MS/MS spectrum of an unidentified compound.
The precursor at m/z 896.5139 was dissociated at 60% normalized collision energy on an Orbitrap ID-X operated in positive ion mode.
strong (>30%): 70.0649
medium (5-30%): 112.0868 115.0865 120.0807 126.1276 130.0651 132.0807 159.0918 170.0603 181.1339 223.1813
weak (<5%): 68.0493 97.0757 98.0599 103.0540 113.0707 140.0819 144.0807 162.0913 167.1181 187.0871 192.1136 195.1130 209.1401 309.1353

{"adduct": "[M+H]+", "neutral_mass": "895.5068", "fragments": "170.0603 C11H8NO+; 159.0918 C10H11N2+; 132.0807 C9H10N+; 130.0651 C9H8N+; 120.0807 C8H10N+; 70.0649 C4H8N+", "diagnostic_ions": "159.0918 = tryptophan immonium, 130.0651 = indolylmethyl (quinolinium), 120.0807 = phenylalanine immonium, 70.0649 = pyrrolinium (proline/pyrrolidine immonium)", "formula": "C47H65N11O7", "smiles": "CC(=O)NC(Cc1ccccc1)C(=O)NC1CCCNC(=O)C(CCCN=C(N)N)NC(=O)C(Cc2c[nH]c3ccccc23)NC(=O)C(CC2CCCCC2)NC(=O)C2CCCN2C1=O", "name": "PMX-53"}
